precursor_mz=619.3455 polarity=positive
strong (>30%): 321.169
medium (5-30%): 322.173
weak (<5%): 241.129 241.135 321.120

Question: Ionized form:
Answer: [2M+Na]+
Question: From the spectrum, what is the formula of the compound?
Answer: C17H22N4O
Question: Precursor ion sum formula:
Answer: C34H44N8NaO2+
Question: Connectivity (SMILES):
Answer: CC1CCc2ccccc2N1C(=O)CN(C)Cc1cc[nH]n1
Question: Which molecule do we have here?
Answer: 1-(2-methyl-1,2,3,4-tetrahydroquinolin-1-yl)-2-{methyl[(1H-pyrazol-3-yl)methyl]amino}ethan-1-one
Question: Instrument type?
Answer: Bruker timsTOF Pro 2
Question: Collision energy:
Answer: stepped 20/40/60 eV
Question: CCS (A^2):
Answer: 250.5
